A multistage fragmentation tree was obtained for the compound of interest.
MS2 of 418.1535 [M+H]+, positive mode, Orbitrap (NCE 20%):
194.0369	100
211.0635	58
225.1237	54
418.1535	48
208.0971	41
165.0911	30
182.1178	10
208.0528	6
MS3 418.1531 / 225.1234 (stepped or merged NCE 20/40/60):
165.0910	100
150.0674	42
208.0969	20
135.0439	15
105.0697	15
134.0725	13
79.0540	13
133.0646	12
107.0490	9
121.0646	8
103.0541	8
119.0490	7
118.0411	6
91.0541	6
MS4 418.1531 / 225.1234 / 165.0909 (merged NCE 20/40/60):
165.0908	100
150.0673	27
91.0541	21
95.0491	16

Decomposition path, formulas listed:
C21H25ClN3O4+, minus C10H8ClNO gives C11H17N2O3+, minus CH4N2O gives C10H13O2+
Question: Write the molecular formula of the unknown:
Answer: C21H24ClN3O4
Question: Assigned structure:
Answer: COc1ccc(CCNC(=O)NC2CC(=O)N(c3ccc(Cl)cc3)C2)cc1OC
